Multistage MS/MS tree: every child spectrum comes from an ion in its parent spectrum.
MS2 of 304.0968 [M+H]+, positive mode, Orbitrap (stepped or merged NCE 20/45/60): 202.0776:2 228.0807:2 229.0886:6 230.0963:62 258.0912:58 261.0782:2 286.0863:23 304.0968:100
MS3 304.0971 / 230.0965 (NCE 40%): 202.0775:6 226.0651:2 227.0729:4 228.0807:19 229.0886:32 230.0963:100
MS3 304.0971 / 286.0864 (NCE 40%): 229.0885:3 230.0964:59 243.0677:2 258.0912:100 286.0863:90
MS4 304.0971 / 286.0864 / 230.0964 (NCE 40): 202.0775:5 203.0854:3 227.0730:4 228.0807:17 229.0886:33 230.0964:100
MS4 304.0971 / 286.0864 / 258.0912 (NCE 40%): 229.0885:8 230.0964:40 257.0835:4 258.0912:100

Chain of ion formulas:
C19H14NO3+, minus C2H2O3 gives C17H12N+
C19H14NO3+, minus H2O gives C19H12NO2+, minus C2O2 gives C17H12N+
C19H14NO3+, minus H2O gives C19H12NO2+, minus CO gives C18H12NO+
formula: C19H13NO3
smiles: Cc1ccc2cc(-c3nc4ccccc4cc3C(=O)O)oc2c1
